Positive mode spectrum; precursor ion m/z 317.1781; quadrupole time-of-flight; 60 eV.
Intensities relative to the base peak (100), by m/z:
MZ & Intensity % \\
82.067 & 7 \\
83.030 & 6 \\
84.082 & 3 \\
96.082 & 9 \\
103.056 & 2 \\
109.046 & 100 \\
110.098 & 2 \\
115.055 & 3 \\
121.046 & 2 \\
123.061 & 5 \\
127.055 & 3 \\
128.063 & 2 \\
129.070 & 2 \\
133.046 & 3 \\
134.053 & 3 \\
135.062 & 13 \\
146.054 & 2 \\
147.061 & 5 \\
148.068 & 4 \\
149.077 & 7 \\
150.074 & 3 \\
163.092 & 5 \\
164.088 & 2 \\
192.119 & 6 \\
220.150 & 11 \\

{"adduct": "[M+H]+", "formula": "C17H21FN4O", "smiles": "CC(C(=O)N1CCC(Cc2ccc(F)cc2)CC1)n1cncn1"}
